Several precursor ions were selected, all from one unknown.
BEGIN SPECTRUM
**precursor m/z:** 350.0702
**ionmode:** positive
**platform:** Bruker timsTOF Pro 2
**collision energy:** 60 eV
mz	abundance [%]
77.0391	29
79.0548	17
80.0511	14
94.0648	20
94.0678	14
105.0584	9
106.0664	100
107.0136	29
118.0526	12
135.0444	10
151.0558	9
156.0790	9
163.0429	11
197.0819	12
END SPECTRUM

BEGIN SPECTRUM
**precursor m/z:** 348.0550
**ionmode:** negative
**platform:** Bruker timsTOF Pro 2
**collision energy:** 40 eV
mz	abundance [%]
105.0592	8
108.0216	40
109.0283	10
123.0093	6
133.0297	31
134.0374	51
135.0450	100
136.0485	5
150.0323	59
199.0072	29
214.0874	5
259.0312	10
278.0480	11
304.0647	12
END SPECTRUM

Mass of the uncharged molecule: 349.0629 from 350.0702 as [M+H]+, 349.0623 from 348.0550 as [M-H]-.
Question: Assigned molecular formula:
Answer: C16H15NO6S
Question: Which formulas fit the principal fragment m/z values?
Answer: from the [M-H]- precursor, 199.0072 C8H7O4S-, 135.0450 C8H7O2-, 134.0374 C8H6O2-, 133.0297 C8H5O2-, 108.0216 C6H4O2-
Question: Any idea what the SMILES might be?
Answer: O=C(O)Cc1cccc(NS(=O)(=O)c2cccc3c2OCCO3)c1
Question: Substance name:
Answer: 2-[3-(2,3-dihydro-1,4-benzodioxine-5-sulfonamido)phenyl]acetic acid
